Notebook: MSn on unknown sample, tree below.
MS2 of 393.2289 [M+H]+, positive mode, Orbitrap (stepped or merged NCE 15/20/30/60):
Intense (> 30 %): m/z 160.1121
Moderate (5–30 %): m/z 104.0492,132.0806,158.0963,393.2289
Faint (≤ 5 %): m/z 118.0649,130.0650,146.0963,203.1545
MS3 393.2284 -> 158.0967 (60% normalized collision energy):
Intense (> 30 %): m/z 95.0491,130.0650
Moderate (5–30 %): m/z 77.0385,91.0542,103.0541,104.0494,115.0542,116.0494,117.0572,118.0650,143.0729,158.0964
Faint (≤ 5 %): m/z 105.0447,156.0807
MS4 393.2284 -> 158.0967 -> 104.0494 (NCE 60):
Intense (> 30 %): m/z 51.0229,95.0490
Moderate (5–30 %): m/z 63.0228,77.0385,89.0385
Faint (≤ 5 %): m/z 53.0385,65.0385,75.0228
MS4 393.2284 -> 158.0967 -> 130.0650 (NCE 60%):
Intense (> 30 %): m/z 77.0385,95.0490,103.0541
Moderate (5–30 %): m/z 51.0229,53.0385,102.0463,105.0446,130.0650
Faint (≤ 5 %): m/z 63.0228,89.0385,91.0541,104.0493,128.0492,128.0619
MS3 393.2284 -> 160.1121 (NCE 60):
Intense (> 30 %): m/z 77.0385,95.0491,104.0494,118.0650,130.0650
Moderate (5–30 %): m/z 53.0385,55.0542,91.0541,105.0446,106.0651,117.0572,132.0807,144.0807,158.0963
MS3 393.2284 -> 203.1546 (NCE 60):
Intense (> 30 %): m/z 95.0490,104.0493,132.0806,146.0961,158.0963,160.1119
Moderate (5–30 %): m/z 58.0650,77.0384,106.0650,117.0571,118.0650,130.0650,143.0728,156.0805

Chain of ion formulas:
C23H29N4O2+ -(C12H17N3O2)-> C11H12N+ -(C4H6)-> C7H6N+
C23H29N4O2+ -(C12H17N3O2)-> C11H12N+ -(C2H4)-> C9H8N+
C23H29N4O2+ -(C12H15N3O2)-> C11H14N+
C23H29N4O2+ -(C10H10N2O2)-> C13H19N2+
- Which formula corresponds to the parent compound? C23H28N4O2
- Structure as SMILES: CCn1c(CN(C)C2CCCN(c3ccccc3)C2)nc2cc(C(=O)O)ccc21
